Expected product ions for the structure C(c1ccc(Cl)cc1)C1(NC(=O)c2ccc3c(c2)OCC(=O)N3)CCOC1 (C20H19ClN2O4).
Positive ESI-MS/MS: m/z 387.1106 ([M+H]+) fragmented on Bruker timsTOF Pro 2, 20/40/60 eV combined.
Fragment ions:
**w (below 5%)** 92.050 [C6H6N+] 106.029 [C6H4NO+] 120.045 [C7H6NO+] 122.060 [C7H8NO+] 142.078 [C11H10+] 193.061 [C9H9N2O3+]
**m (5-30%)** 125.016 [C7H6Cl+] 148.040 [C8H6NO2+] 150.055 [C8H8NO2+]
**s (above 30% of base peak)** 176.035 [C9H6NO3+] 387.112 [C20H20ClN2O4+]
